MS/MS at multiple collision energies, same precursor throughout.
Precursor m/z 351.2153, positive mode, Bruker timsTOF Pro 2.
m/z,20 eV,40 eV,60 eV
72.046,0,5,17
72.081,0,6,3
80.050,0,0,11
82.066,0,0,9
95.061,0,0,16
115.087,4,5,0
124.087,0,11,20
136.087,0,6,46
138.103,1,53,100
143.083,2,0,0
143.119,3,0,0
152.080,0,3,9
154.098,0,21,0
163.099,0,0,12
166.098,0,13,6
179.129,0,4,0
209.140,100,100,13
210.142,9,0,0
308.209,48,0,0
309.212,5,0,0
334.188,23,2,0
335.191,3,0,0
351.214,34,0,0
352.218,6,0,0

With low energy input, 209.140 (C10H17N4O+) is the prominent product ion; with high energy input, 138.103 (C7H12N3+) is.
- Ionized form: [M+H]+
- For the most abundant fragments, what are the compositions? 334.188 C16H24N5O3+; 308.209 C15H26N5O2+; 209.140 C10H17N4O+; 166.098 C8H12N3O+; 163.099 C8H11N4+; 154.098 C7H12N3O+; 138.103 C7H12N3+; 136.087 C7H10N3+
- Empirical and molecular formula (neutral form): C16H26N6O3
- Inferred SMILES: CCCC(NC(N)=O)C(=O)N1CCOC(c2ccnc(N(C)C)n2)C1
